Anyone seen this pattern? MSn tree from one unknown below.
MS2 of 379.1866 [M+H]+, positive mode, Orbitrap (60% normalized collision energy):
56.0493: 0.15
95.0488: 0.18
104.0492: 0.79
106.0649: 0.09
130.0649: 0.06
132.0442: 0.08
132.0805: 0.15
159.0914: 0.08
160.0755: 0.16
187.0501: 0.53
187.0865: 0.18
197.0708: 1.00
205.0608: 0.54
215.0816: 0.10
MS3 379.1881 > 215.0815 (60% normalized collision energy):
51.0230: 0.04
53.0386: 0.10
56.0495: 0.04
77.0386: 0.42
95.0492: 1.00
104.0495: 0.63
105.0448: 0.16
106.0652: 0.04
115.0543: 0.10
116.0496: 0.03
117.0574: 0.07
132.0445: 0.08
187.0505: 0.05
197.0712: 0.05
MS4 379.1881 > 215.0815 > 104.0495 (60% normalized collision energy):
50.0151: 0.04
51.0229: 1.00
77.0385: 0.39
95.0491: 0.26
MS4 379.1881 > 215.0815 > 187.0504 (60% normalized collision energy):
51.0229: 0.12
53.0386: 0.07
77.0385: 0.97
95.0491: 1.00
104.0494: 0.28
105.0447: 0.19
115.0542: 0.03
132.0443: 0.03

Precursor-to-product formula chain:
C20H23N6O2+ -(C8H12N4)-> C12H11N2O2+ -(C2H4)-> C10H7N2O2+
FORMULA: C20H22N6O2
SMILES: CCOc1cn(-c2ccccc2)nc1C(=O)N1CCN(c2ncccn2)CC1
